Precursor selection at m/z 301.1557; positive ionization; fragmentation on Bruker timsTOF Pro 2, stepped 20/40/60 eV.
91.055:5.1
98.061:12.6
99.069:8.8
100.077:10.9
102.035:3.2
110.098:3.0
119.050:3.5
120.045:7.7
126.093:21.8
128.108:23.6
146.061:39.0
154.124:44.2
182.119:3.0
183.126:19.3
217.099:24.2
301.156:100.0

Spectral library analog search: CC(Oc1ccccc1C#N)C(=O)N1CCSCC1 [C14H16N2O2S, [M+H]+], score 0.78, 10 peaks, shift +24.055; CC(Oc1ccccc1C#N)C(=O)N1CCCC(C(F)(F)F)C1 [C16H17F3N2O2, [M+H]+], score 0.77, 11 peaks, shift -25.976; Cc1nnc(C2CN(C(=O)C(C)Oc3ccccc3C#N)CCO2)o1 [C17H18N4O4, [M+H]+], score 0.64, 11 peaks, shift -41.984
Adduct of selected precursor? [M+H]+
State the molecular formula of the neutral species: C17H20N2O3
Assign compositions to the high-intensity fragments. 217.099 C12H13N2O2+, 154.124 C9H16NO+, 146.061 C9H8NO+, 128.108 C7H14NO+, 126.093 C7H12NO+
Putative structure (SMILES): CC(Oc1ccccc1C#N)C(=O)N1CCOC2CCCC21
